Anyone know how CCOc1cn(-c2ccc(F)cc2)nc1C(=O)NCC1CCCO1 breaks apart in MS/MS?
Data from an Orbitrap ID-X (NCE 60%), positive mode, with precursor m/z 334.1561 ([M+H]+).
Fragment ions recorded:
    233.0718:14 C12H10FN2O2+
    223.0510:32
    215.0612:100 C12H8FN2O+
    205.0767:19 C11H10FN2O+
    205.0404:53 C10H6FN2O2+
    178.0660:18
    122.0397:81
    56.0493:17 C3H6N+
